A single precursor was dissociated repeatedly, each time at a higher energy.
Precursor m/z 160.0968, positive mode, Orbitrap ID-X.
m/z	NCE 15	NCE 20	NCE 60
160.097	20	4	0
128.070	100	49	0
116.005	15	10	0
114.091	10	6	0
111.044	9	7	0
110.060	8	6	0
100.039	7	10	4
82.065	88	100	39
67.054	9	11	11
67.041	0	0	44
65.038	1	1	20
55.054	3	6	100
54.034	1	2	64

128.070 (C6H10NO2+) dominates at low energy and 55.054 (C4H7+) at high energy.
1. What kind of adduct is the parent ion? [M+H]+
2. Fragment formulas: 128.070 C6H10NO2+, 114.091 C6H12NO+, 100.039 C4H6NO2+, 82.065 C5H8N+, 67.054 C5H7+, 67.041 C4H5N+, 65.038 C5H5+, 55.054 C4H7+
3. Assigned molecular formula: C7H13NO3
4. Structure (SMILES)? COC1(C(N)C(=O)O)CCC1
